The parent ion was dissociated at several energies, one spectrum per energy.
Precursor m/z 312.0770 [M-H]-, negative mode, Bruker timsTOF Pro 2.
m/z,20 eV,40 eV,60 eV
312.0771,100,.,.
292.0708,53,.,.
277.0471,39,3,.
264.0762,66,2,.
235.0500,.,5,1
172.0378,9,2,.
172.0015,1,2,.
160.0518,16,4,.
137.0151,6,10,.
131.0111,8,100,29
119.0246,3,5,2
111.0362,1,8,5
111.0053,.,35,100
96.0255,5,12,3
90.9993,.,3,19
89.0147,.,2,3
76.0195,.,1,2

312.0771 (C14H10F4N3O-) rules the low-energy spectrum, and 111.0053 (C6HF2-) rules the high-energy one.
formula	C14H11F4N3O
name	1-(3-fluoropyridin-4-yl)-3-methyl-3-[(3,4,5-trifluorophenyl)methyl]urea
smiles	CN(Cc1cc(F)c(F)c(F)c1)C(=O)Nc1ccncc1F
